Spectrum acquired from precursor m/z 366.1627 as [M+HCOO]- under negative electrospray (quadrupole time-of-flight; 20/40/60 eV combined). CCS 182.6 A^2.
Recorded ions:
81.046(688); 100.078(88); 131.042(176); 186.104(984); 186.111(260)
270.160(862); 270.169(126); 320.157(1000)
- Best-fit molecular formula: C17H21F2N3O
- For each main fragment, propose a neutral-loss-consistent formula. 320.157 C17H20F2N3O-, 270.160 C16H20N3O-, 186.104 C11H12N3-, 131.042 C5H5F2N2-, 100.078 C5H10NO-, 81.046 C4H5N2-
- Rings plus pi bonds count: 8
- Canonical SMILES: CCCCC(=O)NC(Cc1nccn1C(F)F)c1ccccc1
